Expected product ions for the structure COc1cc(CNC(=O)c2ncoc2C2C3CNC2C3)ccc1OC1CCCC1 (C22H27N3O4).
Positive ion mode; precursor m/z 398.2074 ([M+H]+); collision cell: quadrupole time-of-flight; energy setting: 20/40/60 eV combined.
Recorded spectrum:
Abundant [above 30% of base peak] at m/z 137.0602.
Less abundant [5-30%] at m/z 122.0366 205.1226.
Low abundance [below 5%] at m/z 94.0418 398.2083.
CCS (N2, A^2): 193.2
